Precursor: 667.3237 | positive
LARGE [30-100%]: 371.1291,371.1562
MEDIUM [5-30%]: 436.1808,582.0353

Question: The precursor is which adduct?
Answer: [2M+H]+
Question: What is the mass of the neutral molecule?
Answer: 333.1576
Question: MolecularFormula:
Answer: C18H23NO5
Question: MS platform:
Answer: Bruker timsTOF Pro 2
Question: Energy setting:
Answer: 40 eV
Question: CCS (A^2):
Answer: 250.7
